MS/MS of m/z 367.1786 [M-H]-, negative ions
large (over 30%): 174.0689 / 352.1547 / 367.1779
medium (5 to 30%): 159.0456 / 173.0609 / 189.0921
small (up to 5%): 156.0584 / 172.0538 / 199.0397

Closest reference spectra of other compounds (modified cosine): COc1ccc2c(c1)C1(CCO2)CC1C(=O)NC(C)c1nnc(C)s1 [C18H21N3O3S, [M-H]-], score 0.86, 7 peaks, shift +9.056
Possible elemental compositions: C20H24N4O3 (+2.8 ppm), C11H29N8O2PS (-3.5 ppm), C14H25N8O2P (+5.6 ppm); 56 CHNOPSFCl formulas within 10 ppm
What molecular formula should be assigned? C20H24N4O3
What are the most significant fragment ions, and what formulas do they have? 352.1547 C19H20N4O3-, 189.0921 C12H13O2-, 174.0689 C9H8N3O-
From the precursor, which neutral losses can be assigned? CH3 (a methyl radical) to 352.1547
What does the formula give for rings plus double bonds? 11
Structural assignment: COc1ccc2c(c1)C1(CCO2)CC1C(=O)NC1CCc2nc(C)nn2C1
MS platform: Bruker timsTOF Pro 2
CE: 20/40/60 eV combined
CCS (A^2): 196.8
